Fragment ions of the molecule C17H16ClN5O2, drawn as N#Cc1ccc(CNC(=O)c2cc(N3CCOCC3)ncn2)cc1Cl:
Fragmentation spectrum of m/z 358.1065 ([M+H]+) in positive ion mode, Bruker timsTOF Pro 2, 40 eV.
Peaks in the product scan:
strong (>30%): 137.0712 150.0109 [C8H5ClN+]
medium (5-30%): 123.0000 [C7H4Cl+]
weak (<5%): 93.0452 177.0774 [C8H9N4O+] 207.0881 [C9H11N4O2+] 358.1076 [C17H17ClN5O2+]
Ion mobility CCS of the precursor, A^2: 194.0
